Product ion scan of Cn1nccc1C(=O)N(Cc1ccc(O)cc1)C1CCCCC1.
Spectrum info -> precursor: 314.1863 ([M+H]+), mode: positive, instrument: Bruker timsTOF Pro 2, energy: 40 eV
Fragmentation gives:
107.0496 -- 1000, 83.0606 -- 490, 126.0668 -- 351, 208.1453 -- 236, 109.0403 -- 112, 138.0669 -- 79, 232.1093 -- 63
Collision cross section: 178.6
